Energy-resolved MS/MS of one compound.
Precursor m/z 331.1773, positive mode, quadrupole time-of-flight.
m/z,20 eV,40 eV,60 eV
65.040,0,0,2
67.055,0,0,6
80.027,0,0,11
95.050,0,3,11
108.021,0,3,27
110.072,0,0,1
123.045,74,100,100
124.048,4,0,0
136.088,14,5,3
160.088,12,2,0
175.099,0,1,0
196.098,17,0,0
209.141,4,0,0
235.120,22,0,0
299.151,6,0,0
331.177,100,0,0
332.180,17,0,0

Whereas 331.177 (C17H23N4O3+) is the most intense fragment under gentle conditions, 123.045 (C7H7O2+) prevails under harsh ones.
1. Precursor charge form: [M+H]+
2. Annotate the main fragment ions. 235.120 C11H15N4O2+; 196.098 C10H14NO3+; 160.088 C9H10N3+; 136.088 C7H10N3+; 123.045 C7H7O2+; 95.050 C6H7O+
3. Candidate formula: C17H22N4O3
4. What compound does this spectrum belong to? 3-cyclopropyl-5-[(2S,4R)-1-(2-ethylfuran-3-carbonyl)-4-methoxypyrrolidin-2-yl]-1H-1,2,4-triazole
5. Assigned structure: O(C)C1CC(c2nc(C3CC3)n[nH]2)N(C(=O)c2ccoc2CC)C1
